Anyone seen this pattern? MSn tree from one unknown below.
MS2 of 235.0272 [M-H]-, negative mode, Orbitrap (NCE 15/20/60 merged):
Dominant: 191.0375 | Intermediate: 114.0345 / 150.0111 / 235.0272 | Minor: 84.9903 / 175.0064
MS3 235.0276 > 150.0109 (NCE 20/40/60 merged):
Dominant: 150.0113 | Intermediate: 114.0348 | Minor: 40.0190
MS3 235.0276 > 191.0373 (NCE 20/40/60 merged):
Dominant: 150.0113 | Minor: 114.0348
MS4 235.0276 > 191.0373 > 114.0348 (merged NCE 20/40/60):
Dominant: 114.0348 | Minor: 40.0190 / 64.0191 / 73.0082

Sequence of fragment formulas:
C11H8ClN2O2- -(CO2)-> C10H8ClN2-
Neutral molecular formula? C11H9ClN2O2. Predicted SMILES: Cc1nn(-c2ccc(Cl)cc2)cc1C(=O)O.
